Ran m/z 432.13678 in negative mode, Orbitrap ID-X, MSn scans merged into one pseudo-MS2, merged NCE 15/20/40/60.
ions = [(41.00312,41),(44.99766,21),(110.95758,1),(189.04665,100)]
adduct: [M+HCOO]-
neutral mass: 387.1383
candidate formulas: C23H18FN3O2 (+0.7 ppm), C17H24Cl2FN5 (-1.8 ppm), C13H24F3N5OS2 (+2.9 ppm), C11H27ClN7O2PS (+3.3 ppm); 56 CHNOPSFCl formulas within 5 ppm
formula: C23H18FN3O2
groups: amide; benzene ring; aryl fluoride
smiles: O=C(NCCOc1ccc(-c2ccc(F)cc2)nn1)c1ccc2ccccc2c1
